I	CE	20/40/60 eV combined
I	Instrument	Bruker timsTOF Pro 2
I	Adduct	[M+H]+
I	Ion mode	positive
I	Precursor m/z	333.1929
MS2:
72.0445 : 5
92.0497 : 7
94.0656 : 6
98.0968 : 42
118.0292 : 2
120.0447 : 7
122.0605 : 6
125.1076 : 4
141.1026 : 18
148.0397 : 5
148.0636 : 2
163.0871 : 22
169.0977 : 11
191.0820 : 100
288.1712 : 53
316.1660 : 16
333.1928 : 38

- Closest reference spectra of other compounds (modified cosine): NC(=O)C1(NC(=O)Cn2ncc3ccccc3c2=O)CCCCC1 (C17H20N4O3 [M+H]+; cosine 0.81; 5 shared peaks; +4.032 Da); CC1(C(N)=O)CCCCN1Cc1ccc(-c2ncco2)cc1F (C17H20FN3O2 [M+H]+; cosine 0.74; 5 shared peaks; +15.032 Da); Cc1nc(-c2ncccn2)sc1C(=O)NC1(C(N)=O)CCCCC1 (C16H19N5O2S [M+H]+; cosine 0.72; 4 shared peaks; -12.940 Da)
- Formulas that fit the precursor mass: C17H24N4O3 (+2.4 ppm), C15H21FN8 (-5.1 ppm), C17H24F4N2 (-5.8 ppm), C16H28O7 (+6.4 ppm), C14H25F5N2O (-9.3 ppm); 25 CHNOPSFCl formulas within 10 ppm
- Neutral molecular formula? C17H24N4O3
- Translate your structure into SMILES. Cc1nc(C(=O)N(C)C)ccc1C(=O)N1CCC(C)CC1C(N)=O
- Name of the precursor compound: 5-(2-carbamoyl-4-methylpiperidine-1-carbonyl)-N,N,6-trimethylpyridine-2-carboxamide
